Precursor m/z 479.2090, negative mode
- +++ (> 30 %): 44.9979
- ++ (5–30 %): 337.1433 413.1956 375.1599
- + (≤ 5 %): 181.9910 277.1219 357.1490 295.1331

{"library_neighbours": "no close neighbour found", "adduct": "[M+HCOO]-", "formula": "C24H31FO6", "fragments": "413.1956 C24H29O6-; 337.1433 C21H21O4-", "rdbe": "9", "name": "Triamcinolone acetonide", "smiles": "CC12C=CC(=O)C=C1CCC1C3CC4OC(C)(C)OC4(C(=O)CO)C3(C)CC(O)C12F", "instrument": "Orbitrap ID-X", "collision_energy": "30% (normalized)"}
